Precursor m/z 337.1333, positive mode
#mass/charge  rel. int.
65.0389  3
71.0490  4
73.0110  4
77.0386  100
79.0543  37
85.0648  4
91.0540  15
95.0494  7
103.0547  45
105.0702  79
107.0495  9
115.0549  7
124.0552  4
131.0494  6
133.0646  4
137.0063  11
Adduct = [M+H]+
Candidate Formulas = C15H20N4O3S (+1.2 ppm), C20H17FN2O2 (-4.1 ppm), C19H22ClFO2 (-9.6 ppm); 64 CHNOPSFCl formulas within 10 ppm
Formula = C15H20N4O3S
Precursor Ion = C15H21N4O3S+
Rdbe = 8
Smiles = C(Sc1nnnn1CC1CCCO1)C(O)COc1ccccc1
Instrument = Bruker timsTOF Pro 2
Collision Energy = 60 eV
Ccs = 179.7
